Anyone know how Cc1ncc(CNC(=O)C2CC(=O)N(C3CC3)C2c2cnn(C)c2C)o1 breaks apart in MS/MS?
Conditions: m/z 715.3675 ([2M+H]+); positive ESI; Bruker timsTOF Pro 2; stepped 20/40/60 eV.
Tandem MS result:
358.188 (100)
301.130 (12)
246.123 (73)
220.147 (10)
218.129 (6)
206.095 (3)
206.092 (7)
190.094 (3)
175.126 (4)
164.122 (3)
135.092 (4)
124.076 (8)
96.044 (6)
CCS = 266.4
